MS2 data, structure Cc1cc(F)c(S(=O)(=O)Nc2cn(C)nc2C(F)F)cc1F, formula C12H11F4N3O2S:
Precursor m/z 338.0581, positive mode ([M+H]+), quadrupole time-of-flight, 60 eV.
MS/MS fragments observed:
MZ: 159.042,146.053,127.036,126.047,106.038,100.044,99.036,94.041
Abund: 0.303,0.723,0.412,1.000,0.463,0.357,0.393,0.673
ion: -,C5H6F2N3+,C7H5F2+,C5H5FN3+,-,-,C4H4FN2+,-
